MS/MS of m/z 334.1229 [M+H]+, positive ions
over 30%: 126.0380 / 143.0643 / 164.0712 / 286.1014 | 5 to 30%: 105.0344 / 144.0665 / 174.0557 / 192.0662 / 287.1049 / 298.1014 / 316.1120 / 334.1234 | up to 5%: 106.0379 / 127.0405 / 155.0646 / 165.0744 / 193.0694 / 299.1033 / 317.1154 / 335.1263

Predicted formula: C16H19N3O3S
Main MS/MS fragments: 316.1120 C16H18N3O2S+; 286.1014 C15H16N3OS+; 164.0712 C9H10NO2+; 143.0643 C6H11N2S+; 126.0380 C6H8NS+
Do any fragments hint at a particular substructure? 105.0344 = benzoyl
SMILES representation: CCc1nc(CNC(=O)C(CO)NC(=O)c2ccccc2)cs1
So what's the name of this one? N-[(2-ethyl-1,3-thiazol-4-yl)methyl]-3-hydroxy-2-(phenylformamido)propanamide
Instrument: Bruker timsTOF Pro 2
Energy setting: 20 eV
Collision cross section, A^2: 176.2
